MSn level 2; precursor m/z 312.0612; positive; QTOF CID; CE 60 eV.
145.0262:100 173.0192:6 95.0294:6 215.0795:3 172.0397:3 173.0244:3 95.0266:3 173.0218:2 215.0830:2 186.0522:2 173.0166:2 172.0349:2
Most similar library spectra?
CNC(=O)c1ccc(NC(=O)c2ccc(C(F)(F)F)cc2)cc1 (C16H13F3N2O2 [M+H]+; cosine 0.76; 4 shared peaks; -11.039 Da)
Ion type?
[M+H]+
Formula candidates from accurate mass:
C10H9F4N3O4 (+3.2 ppm), C10H12F3N3O3S (-3.9 ppm), C11H10F5N3S (+7.6 ppm); 66 CHNOPSFCl formulas within 10 ppm
State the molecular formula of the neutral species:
C10H12F3N3O3S
Fragmentation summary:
215.0795 C10H10F3N2+, 145.0262 C7H4F3+
Connectivity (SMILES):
NS(=O)(=O)NCCNC(=O)c1ccc(C(F)(F)F)cc1
Proper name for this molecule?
N-[2-(sulfamoylamino)ethyl]-4-(trifluoromethyl)benzamide
